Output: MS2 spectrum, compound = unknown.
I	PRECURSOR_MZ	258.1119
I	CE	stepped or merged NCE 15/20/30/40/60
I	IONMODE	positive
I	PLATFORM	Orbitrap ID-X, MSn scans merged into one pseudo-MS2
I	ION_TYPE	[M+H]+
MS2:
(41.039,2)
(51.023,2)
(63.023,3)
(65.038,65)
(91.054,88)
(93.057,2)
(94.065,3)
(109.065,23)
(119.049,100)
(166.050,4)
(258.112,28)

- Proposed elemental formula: C15H15NO3
- Proposed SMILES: c1cc(C(=O)c2ccc(CC(=O)O)n2C)ccc1C
- Known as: tolmetin
